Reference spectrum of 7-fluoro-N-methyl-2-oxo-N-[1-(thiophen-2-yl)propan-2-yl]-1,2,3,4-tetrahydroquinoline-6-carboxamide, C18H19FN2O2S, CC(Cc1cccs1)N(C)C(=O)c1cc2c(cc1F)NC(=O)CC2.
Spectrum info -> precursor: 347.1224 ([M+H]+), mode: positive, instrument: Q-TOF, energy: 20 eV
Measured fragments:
high (above 30% of base peak)	125.0423 [C7H9S+]; 192.0462 [C10H7FNO2+]; 223.0884 [C11H12FN2O2+]
mid (5-30%)	249.1041 [C13H14FN2O2+]; 347.1226 [C18H20FN2O2S+]
low (below 5%)	97.0111 [C5H5S+]; 127.0389
